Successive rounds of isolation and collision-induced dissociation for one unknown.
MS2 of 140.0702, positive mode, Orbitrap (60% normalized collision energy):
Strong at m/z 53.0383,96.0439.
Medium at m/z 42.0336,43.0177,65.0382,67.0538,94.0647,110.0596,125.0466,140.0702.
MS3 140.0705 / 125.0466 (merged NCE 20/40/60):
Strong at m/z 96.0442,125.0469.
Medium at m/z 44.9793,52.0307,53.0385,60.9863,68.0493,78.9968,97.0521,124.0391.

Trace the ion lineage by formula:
C7H10NO2+, minus CH3 gives C6H7NO2+
- Anyone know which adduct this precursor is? [M+H]+
- Composition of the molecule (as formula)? C7H9NO2
- What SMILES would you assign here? Cc1c(O)c(=O)ccn1C
- Assigned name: deferiprone
